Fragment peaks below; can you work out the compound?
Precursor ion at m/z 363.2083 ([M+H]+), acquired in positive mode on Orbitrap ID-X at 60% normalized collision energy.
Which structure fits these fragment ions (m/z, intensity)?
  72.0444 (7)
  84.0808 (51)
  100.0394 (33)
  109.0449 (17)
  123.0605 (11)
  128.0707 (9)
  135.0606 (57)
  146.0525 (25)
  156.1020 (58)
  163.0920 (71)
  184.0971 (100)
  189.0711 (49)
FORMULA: C20H27FN2O3
GROUPS: amide, alcohol, benzene ring, piperidine, aryl fluoride
SMILES: c1cc2c(cc1F)CC(C)N(C(=O)CCC(=O)N1CCC(O)CC1)C2C
